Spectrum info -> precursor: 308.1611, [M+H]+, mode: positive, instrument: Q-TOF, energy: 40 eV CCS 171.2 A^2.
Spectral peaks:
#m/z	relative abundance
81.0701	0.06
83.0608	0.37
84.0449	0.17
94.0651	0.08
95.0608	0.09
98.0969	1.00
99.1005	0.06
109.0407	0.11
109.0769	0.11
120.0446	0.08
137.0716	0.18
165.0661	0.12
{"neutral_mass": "307.1532", "precursor_ion": "C15H22N3O4+", "fragments": "165.0661 C8H9N2O2+, 137.0716 C7H9N2O+, 98.0969 C6H12N+, 84.0449 C4H6NO+, 83.0608 C4H7N2+", "formula": "C15H21N3O4", "rdbe": "7", "groups": "carboxylic acid; amide", "smiles": "O=C(CCc1nc(C2CC2)no1)NC1(C(=O)O)CCCCC1"}
